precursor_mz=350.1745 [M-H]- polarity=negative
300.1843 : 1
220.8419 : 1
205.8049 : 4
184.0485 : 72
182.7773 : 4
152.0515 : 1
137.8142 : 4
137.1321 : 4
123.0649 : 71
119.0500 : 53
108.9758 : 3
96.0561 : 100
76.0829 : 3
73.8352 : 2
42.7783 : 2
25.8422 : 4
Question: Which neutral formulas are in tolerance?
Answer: C17H34ClNS2 (-1.0 ppm), C18H21N7O (+2.9 ppm), C10H25F4N7S (-3.0 ppm), C20H27F2NS (-4.1 ppm); 39 CHNOPSFCl formulas within 10 ppm
Question: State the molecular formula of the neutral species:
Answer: C18H21N7O
Question: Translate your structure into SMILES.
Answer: Cc1nnc2n1CC(C(=O)Nc1cnn(C)c1-c1ccccc1)N(C)C2
Question: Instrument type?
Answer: Bruker timsTOF Pro 2
Question: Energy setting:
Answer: 40 eV
Question: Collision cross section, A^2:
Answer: 194.0
